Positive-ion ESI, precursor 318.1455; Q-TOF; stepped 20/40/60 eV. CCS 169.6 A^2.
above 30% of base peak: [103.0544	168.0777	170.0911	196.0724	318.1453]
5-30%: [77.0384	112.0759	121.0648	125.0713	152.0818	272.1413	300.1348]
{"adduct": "[M+H]+", "formula": "C16H19N3O4", "smiles": "O=C(C(O)Cc1ccccc1)N1CCC(c2n[nH]c(=O)o2)CC1", "name": "5-{1-[(2S)-2-hydroxy-3-phenylpropanoyl]piperidin-4-yl}-2,3-dihydro-1,3,4-oxadiazol-2-one"}
